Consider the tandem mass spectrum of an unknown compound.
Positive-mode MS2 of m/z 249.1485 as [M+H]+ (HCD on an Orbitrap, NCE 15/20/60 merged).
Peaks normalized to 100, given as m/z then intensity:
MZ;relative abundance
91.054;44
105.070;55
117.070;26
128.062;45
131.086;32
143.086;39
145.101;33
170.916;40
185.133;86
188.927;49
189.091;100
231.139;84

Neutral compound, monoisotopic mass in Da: 248.1412. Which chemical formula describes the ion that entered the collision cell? C15H21O3+. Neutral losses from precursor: H2O (water) to 231.139. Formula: C15H20O3. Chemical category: Terpene lactones. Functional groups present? lactone; epoxide. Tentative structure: C=C1C(=O)OC23C1CCC(C)C2CCC1(C)OC13. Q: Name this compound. Arteannuin B. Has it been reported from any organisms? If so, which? Artemisia annua, Artemisia carvifolia, Artemisia apiacea.
